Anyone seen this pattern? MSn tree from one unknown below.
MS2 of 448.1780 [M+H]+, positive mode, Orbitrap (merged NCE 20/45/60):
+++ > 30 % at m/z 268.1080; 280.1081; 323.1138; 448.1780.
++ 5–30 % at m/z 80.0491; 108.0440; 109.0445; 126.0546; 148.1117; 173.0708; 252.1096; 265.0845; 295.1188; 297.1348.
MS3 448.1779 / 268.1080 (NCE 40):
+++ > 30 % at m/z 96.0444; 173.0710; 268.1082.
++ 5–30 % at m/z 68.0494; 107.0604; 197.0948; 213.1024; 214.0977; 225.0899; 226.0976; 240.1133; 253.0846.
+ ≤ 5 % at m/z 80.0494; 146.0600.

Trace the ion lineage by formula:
C24H23FN5O3+, minus C9H9FN2O gives C15H14N3O2+
{"formula": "C24H22FN5O3", "smiles": "C1Cc2nc3cc(-c4ccc(OC)cc4)[nH]n3c(=O)c2CN1C(=O)NCc1cccc(F)c1"}
